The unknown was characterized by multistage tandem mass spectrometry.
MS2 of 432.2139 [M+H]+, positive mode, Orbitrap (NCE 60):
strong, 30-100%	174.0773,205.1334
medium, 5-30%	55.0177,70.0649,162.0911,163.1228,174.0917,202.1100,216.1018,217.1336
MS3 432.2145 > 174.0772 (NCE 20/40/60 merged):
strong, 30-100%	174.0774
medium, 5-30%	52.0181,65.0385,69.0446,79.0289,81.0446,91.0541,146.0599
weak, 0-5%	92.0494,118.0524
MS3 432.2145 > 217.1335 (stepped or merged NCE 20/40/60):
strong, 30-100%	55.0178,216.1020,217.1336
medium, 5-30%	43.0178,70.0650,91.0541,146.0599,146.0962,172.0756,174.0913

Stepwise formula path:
C23H26N7O2+ -(C15H18N2O2)-> C8H8N5+
C23H26N7O2+ -(C10H9N5O)-> C13H17N2O+
1. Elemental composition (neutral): C23H25N7O2
2. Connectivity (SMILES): CC(=O)c1ccc(N2CCN(C(=O)C3CN(c4cc(-n5cccn5)ncn4)C3)CC2)cc1
